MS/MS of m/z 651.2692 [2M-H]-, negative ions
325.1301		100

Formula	C17H18N4O3
Instrument	Bruker timsTOF Pro 2
Collision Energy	20 eV
Ccs	251.9
